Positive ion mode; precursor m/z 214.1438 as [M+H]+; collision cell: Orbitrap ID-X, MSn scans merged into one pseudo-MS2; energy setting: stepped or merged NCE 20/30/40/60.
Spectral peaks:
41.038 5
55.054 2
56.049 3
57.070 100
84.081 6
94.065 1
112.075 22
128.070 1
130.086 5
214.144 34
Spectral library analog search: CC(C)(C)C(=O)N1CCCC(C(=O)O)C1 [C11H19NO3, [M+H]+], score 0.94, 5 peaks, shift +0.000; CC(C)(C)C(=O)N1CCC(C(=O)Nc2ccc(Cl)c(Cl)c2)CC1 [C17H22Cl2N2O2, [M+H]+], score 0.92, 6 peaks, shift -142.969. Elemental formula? C11H19NO3. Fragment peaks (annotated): 112.075 C6H10NO+, 84.081 C5H10N+, 57.070 C4H9+. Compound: 1-(2,2-dimethylpropanoyl)piperidine-4-carboxylic acid. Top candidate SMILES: O=C(O)C1CCN(C(=O)C(C)(C)C)CC1.
